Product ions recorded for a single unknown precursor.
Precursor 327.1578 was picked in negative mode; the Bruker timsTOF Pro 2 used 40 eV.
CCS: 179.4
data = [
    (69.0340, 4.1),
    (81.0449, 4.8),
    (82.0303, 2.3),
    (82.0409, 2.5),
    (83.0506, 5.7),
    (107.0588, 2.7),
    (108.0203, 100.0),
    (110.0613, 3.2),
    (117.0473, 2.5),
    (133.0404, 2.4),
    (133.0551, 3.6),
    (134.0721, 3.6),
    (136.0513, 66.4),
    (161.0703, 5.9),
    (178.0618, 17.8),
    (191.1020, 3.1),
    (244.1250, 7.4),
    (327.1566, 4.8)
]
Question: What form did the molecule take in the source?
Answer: [M-H]-
Question: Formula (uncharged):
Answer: C16H20N6O2
Question: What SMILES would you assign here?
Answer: Cn1ccnc1C1C(C(=O)Nc2cn[nH]c2)CCC(=O)N1C1CC1
